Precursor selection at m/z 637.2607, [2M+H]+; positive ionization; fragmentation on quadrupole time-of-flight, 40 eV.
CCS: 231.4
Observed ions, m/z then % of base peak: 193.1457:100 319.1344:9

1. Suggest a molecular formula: C14H18N6OS
2. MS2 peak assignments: 319.1344 C14H19N6OS+, 193.1457 C10H17N4+
3. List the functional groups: urea, piperidine, thiazole
4. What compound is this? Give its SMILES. O=C(Nc1nccs1)N1CCC(c2nnc3n2CCC3)CC1
